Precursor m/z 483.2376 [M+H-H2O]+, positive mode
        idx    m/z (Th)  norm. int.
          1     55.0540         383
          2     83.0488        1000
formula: C28H36O8
class: Phenylpropanoids and polyketides > Tannins
np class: Shikimates and Phenylpropanoids > Lignans > Dibenzocyclooctadienes lignans
smiles: CC=C(C)C(=O)Oc1c(OC)c(OC)cc2c1-c1c(cc(OC)c(OC)c1OC)CC(C)(O)C(C)C2
main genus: Schisandra
instrument: Orbitrap ID-X
collision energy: 30% (normalized)
